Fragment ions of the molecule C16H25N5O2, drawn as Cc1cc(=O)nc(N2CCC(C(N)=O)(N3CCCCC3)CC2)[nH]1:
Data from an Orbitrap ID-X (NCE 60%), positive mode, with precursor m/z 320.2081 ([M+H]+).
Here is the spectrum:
206.0923|0.33 <C10H12N3O2+>
190.0973|0.07 <C10H12N3O+>
188.0817|0.04 <C10H10N3O+>
178.0974|0.02 <C9H12N3O+>
150.1275|0.02 <C10H16N+>
138.1275|0.07 <C9H16N+>
138.0660|0.35 <C6H8N3O+>
114.0548|0.02
109.0394|0.04 <C5H5N2O+>
98.0598|1.00 <C5H8NO+>
70.0649|0.04 <C4H8N+>
55.0541|0.08 <C4H7+>
44.0494|0.02 <C2H6N+>
